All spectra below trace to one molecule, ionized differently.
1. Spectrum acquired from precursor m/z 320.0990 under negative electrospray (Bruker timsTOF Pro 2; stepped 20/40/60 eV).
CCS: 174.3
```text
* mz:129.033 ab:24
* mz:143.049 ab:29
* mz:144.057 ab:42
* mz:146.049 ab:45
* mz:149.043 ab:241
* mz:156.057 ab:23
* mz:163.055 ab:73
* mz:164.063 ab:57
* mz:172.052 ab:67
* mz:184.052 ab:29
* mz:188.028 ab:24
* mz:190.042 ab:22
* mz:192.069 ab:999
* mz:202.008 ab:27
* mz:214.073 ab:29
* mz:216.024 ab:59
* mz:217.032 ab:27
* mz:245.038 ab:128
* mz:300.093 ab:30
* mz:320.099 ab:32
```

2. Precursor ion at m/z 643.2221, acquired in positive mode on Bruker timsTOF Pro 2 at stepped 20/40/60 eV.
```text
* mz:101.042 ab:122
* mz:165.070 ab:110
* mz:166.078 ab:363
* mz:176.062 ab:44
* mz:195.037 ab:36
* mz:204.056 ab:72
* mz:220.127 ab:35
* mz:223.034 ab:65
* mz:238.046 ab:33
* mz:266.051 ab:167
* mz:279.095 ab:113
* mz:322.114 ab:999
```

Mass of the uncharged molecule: 321.1063 from 320.0990 as [M-H]-, 321.1074 from 643.2221 as [2M+H]+.
1. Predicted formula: C14H16FN5OS
2. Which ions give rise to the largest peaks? from the [2M+H]+ precursor, 322.114 C14H17FN5OS+, 266.051 C10H9FN5OS+, 101.042 C5H9S+
3. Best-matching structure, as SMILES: c1(C)nnnn1-c1ccc(F)c(NC(=O)CSCC(=C)C)c1
